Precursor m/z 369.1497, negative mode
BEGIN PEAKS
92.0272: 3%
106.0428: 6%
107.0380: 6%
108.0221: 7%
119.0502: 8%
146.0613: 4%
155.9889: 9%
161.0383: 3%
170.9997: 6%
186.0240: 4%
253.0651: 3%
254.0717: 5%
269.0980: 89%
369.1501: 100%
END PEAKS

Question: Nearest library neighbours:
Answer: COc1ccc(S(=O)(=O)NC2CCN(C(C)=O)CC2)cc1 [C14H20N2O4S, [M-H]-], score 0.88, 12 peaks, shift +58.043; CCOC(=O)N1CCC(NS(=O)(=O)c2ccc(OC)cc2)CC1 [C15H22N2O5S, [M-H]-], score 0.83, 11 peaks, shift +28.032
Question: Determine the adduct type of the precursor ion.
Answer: [M-H]-
Question: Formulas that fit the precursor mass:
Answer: C17H26N2O5S (+2.0 ppm), C15H29ClFN2O3P (-5.0 ppm), C14H30N2O5S2 (-7.1 ppm); 84 CHNOPSFCl formulas within 10 ppm
Question: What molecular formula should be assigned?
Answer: C17H26N2O5S
Question: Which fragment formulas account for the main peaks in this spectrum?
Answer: 269.0980 C12H17N2O3S-, 254.0717 C11H14N2O3S-, 186.0240 C7H8NO3S-, 170.9997 C6H5NO3S-, 155.9889 C6H4O3S-, 108.0221 C6H4O2-, 107.0380 C6H5NO-, 106.0428 C7H6O-
Question: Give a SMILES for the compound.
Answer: c1cc(S(=O)(=O)NC2CCN(C(=O)OC(C)(C)C)CC2)ccc1OC
Question: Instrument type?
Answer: Bruker timsTOF Pro 2
Question: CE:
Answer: 20/40/60 eV combined
Question: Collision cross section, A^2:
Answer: 198.0
